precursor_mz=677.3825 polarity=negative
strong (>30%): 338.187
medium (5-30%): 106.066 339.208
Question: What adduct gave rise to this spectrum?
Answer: [2M-H]-
Question: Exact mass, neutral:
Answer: 339.1947
Question: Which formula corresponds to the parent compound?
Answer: C20H25N3O2
Question: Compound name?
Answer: N-(butan-2-yl)-3-methyl-4-[3-(pyridin-4-yl)propanamido]benzamide
Question: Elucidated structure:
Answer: CCC(C)NC(=O)c1ccc(NC(=O)CCc2ccncc2)c(C)c1
Question: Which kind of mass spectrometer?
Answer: Bruker timsTOF Pro 2
Question: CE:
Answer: 60 eV
Question: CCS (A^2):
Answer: 267.0
